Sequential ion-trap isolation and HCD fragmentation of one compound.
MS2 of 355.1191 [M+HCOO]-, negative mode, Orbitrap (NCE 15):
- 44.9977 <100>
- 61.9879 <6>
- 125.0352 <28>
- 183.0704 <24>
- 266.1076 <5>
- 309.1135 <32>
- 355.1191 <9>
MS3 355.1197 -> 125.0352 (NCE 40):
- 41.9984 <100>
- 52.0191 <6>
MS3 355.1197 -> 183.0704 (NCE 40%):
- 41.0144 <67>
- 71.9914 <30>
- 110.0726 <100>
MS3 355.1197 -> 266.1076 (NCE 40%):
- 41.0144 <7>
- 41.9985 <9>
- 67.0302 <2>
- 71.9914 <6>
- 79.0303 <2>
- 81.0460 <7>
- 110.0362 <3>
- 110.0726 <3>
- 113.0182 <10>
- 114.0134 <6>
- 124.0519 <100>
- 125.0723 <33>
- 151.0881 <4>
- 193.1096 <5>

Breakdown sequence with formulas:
C13H19N6O4S- -(C8H14N4O2S)-> C5H5N2O2-
C13H19N6O4S- -(C6H8N2O4)-> C7H11N4S-
C13H19N6O4S- -(C2H3NO3)-> C11H16N5OS-
Which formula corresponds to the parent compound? C12H18N6O2S. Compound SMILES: C1CN(C(=O)C2(NC(N)=O)CC2)CCN1c1nc(C)ns1.
